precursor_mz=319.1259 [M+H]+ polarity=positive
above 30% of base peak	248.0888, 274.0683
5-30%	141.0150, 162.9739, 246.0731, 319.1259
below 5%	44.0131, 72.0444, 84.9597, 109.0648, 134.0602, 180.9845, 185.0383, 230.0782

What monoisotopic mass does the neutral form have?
318.1180
Neutral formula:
C17H16F2N2O2
Annotation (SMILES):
CCNC(=O)c1ccc(C)c(NC(=O)c2cccc(F)c2F)c1
MS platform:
Orbitrap ID-X
Which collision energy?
30% (normalized)
